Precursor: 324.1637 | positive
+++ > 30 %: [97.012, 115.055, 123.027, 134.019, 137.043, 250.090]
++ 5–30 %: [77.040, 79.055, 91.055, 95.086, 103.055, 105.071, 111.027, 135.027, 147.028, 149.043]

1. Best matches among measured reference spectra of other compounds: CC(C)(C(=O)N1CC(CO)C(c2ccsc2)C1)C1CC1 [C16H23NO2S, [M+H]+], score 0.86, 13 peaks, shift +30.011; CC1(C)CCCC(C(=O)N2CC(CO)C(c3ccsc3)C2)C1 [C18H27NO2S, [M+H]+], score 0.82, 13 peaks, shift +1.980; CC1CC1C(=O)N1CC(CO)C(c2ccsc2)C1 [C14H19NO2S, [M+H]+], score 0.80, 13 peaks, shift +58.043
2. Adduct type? [M+H]+
3. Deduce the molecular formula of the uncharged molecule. C17H25NO3S
4. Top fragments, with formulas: 250.090 C13H16NO2S+, 149.043 C9H9S+, 137.043 C8H9S+, 135.027 C8H7S+, 134.019 C8H6S+, 123.027 C7H7S+, 97.012 C5H5S+, 95.086 C7H11+
5. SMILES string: O1CCC(C(=O)N2CC(CO)C(c3ccsc3)C2)CC1CC
6. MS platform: Bruker timsTOF Pro 2
7. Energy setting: 60 eV
8. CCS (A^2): 178.3
